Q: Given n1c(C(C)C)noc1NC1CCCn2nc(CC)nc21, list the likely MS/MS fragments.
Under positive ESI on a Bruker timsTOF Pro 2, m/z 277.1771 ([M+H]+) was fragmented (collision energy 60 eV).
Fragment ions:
mz,intensity
68.0499,82
69.0087,100
78.0335,3
83.0609,11
95.0611,4
111.0794,4
122.0721,5
122.0966,4
135.0794,8
148.0876,4
150.1026,37
Ion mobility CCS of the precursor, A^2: 165.1
